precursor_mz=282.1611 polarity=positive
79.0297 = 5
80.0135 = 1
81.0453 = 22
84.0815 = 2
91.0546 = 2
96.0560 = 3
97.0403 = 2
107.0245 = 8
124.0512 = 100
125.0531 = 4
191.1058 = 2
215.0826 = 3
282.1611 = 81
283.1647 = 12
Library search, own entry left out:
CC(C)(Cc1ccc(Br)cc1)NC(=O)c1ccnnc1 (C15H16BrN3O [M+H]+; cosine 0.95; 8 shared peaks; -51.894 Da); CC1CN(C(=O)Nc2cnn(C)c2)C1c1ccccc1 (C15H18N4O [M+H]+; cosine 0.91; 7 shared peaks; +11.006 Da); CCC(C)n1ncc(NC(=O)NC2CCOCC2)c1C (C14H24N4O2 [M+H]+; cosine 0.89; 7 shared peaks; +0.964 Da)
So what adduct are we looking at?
[M+H]+
Formula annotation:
C17H19N3O
Resolved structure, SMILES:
O=C(NC1(Cc2ccccc2)CCCC1)c1ccnnc1
Which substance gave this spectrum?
N-(1-benzylcyclopentyl)pyridazine-4-carboxamide
Which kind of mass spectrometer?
Bruker timsTOF Pro 2
Which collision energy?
stepped 20/40/60 eV
